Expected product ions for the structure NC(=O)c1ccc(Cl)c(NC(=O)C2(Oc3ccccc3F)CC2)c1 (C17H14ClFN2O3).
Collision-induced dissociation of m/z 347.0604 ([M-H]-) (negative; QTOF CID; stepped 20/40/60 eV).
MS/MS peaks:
111.0254 193
184.0565 33
209.0530 40
243.0335 30
263.0399 999
327.0550 116
347.0617 189
